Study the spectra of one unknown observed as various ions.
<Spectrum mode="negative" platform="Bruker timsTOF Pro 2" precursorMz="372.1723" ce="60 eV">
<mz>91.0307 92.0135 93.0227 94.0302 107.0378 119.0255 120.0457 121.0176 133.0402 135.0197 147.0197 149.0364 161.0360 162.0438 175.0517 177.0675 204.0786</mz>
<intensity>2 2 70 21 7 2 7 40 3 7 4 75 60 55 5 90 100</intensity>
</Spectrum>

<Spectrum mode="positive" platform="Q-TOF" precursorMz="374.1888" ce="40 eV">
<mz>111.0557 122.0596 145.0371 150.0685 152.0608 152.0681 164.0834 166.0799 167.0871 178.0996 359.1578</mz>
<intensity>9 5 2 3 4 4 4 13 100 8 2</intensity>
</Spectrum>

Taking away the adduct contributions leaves 373.1796 from 372.1723 as [M-H]-; 373.1815 from 374.1888 as [M+H]+.
Q: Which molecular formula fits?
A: C23H23N3O2
Q: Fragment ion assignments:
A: from the [M-H]- precursor, 204.0786 C10H10N3O2-; 177.0675 C9H9N2O2-; 161.0360 C8H5N2O2-; 149.0364 C7H5N2O2-; 93.0227 C5H3NO-
Q: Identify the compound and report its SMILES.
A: O=C(c1ccc(O)nc1)N1CCN(C(c2ccccc2)c2ccccc2)CC1
